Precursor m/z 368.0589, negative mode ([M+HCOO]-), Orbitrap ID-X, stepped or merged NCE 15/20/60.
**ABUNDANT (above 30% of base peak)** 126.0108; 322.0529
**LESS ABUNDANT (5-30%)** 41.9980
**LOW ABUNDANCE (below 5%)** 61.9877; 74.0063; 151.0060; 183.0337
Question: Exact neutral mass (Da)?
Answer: 323.0608
Question: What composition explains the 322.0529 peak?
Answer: C13H13ClN5OS-
Question: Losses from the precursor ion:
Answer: CH2O2 (formic acid from the adduct) to 322.0529
Question: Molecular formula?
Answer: C13H14ClN5OS
Question: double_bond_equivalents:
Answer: 9
Question: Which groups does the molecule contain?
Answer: urea; benzene ring; aryl chloride
Question: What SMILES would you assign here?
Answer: Cc1nnc(N2CC(NC(=O)Nc3cccc(Cl)c3)C2)s1
Question: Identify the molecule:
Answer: 1-(3-Chlorophenyl)-3-[1-(5-methyl-1,3,4-thiadiazol-2-yl)azetidin-3-yl]urea
